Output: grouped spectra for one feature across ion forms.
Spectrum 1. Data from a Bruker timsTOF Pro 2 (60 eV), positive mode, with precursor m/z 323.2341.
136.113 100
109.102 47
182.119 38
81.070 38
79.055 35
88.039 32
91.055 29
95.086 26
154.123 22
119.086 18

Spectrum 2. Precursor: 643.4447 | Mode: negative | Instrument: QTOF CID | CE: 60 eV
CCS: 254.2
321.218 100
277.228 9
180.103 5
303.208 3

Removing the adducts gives 322.2268 from 323.2341 as [M+H]+, 322.2260 from 643.4447 as [2M-H]-.
Question: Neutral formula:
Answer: C18H30N2O3
Question: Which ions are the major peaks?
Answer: from the [2M-H]- precursor, 321.218 C18H29N2O3-; 277.228 C17H29N2O-; 180.103 C10H14NO2-
Question: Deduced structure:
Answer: O=C(CN1C(C(=O)O)CC2CCCCC21)NC1CCCCCC1
